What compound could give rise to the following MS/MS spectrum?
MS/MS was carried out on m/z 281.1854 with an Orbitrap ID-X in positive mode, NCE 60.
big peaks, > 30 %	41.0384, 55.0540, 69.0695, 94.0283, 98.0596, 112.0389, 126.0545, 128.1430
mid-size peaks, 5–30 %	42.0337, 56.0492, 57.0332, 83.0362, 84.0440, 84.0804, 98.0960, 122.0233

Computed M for [M+H]+: 281.1854 - 1.0073 = 280.1781
Exam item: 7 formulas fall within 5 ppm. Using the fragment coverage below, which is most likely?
C9H25N6O2P +1.7 ppm, 64%
C15H24N2O3 -2.0 ppm, 100%
C8H21FN8O2 +3.5 ppm, 64%
Chosen: C15H24N2O3. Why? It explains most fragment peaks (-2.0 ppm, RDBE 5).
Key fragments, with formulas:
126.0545 C6H8NO2+, loss of C9H17NO
112.0389 C5H6NO2+, loss of C10H19NO
94.0283 C5H4NO+, loss of C10H21NO2
69.0695 C5H9+, loss of C10H16N2O3
55.0540 C4H7+, loss of C11H18N2O3
Fragmentation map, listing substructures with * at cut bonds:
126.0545 *CCc1cc(OC)no1
112.0389 *Cc1cc(OC)no1
94.0283 *CCc1cc(*)no1
Identification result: 1-(4-ethylazepan-1-yl)-3-(3-methoxy-1,2-oxazol-5-yl)propan-1-one (C15H24N2O3) with SMILES CCC1CCCN(C(=O)CCc2cc(OC)no2)CC1.
